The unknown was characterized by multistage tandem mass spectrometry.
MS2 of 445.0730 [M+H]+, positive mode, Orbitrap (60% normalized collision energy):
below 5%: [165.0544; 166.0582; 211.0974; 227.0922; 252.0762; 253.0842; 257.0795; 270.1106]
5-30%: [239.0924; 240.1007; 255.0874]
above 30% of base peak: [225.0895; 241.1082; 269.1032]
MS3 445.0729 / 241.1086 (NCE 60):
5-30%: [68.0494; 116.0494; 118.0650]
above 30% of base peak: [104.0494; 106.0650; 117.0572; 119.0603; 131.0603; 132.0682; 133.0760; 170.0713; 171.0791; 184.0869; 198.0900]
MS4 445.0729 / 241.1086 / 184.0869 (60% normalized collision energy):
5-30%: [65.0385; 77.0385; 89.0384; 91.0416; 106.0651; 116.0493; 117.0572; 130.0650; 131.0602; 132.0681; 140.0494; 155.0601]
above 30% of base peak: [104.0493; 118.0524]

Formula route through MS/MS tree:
C20H18ClN4O4S+, minus C7H5ClO3S gives C13H13N4O+
- Deduce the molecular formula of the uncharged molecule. C20H17ClN4O4S
- Molecular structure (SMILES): COc1ccc2nc(-c3ccc(OC)c(NS(=O)(=O)c4ccccc4Cl)c3)cn2n1
